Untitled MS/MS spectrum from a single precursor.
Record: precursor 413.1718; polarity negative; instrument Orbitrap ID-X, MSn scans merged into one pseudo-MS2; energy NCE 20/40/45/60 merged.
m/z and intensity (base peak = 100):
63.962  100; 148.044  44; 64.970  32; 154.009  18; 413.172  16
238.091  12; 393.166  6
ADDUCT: [M-H]-
NEUTRAL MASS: 414.1789
PRECURSOR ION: C20H27F2N2O3S-
FRAGMENTS: 393.166 C20H26FN2O3S-, 238.091 C12H16NO2S-, 148.044 C5H10NO2S-, 64.970 HO2S-, 63.962 O2S-
NEUTRAL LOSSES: FH (hydrogen fluoride) to 393.166
FORMULA: C20H28F2N2O3S
RDBE: 7
GROUPS: amide; sulfonamide; benzene ring; piperidine
SMILES: c1(C)ccc(S(=O)(=O)N2CCCCC2)cc1C(=O)NCC1CCC(F)(F)CC1
